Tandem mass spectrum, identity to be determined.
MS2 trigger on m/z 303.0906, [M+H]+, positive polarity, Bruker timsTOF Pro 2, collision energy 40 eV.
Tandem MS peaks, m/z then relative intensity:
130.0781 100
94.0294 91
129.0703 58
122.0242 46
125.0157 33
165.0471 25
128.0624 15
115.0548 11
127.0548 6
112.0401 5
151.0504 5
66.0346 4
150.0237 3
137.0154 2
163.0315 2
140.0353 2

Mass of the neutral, [M+H]+ basis: 303.0906 - 1.0073 = 302.0833 Da
Accurate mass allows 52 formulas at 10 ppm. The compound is C16H15ClN2O2 (+3.7 ppm, 10 rings plus double bonds).
With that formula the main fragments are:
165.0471 C10H10Cl+, loss of C6H6N2O2
130.0781 C10H10+, loss of C6H6ClN2O2
129.0703 C10H9+, loss of C6H7ClN2O2
128.0624 C10H8+, loss of C6H8ClN2O2
125.0157 C7H6Cl+, loss of C9H10N2O2; chlorobenzyl
122.0242 C6H4NO2+, loss of C10H12ClN
94.0294 C5H4NO+, loss of C11H12ClNO
Bond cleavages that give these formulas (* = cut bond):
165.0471 *CCCC(*)c1ccccc1Cl
125.0157 *C(*)c1ccccc1Cl
122.0242 *C(=O)c1cccc(=O)[nH]1
94.0294 *c1cccc(=O)[nH]1
Everything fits 6-[2-(2-chlorophenyl)pyrrolidine-1-carbonyl]-1,2-dihydropyridin-2-one, C16H15ClN2O2, SMILES O=C(c1cccc(=O)[nH]1)N1CCCC1c1ccccc1Cl.
